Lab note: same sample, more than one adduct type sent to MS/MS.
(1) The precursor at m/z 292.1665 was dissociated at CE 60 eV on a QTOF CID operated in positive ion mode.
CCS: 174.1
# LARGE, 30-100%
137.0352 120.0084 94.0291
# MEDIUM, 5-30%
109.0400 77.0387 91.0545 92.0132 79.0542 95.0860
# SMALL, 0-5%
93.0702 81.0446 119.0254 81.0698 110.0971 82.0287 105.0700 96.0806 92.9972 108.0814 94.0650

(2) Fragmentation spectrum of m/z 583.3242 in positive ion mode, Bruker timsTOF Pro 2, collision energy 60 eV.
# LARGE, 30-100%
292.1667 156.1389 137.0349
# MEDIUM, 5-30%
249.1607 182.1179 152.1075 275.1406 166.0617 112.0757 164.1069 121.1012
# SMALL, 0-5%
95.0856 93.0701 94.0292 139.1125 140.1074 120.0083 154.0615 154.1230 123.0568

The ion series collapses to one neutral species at 291.1592 from 292.1665 as [M+H]+; 291.1585 from 583.3242 as [2M+H]+.
Which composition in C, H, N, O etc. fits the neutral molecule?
C15H21N3O3
Identify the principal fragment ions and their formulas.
from the [2M+H]+ precursor, 292.1667 C15H22N3O3+; 249.1607 C14H21N2O2+; 182.1179 C10H16NO2+; 156.1389 C9H18NO+; 137.0349 C6H5N2O2+
Molecular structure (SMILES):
CC1N(C(=O)c2cc(C(N)=O)c[nH]2)CCC12CCOCC2
